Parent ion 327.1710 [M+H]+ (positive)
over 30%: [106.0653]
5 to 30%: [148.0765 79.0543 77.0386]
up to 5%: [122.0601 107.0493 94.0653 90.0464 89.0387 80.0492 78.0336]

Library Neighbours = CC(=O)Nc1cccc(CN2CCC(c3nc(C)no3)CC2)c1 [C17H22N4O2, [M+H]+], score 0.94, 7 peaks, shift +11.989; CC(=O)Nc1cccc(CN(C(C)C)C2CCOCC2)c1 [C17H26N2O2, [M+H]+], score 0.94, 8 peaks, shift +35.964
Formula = C19H22N2O3
Name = N-{3-[(3-acetamidophenyl)methoxy]phenyl}-2-methylpropanamide
Smiles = CC(=O)Nc1cccc(COc2cccc(NC(=O)C(C)C)c2)c1
Instrument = Bruker timsTOF Pro 2
Collision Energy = 60 eV
Ccs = 174.9
